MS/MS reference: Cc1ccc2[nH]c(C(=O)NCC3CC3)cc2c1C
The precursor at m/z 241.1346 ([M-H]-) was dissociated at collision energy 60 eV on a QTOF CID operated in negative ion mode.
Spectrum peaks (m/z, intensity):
**Large, 30-100%** 142.0671 [C10H8N-]; 144.0821 [C10H10N-]; 143.0737 [C10H9N-]; 129.0582 [C9H7N-]
**Medium, 5-30%** 114.0350
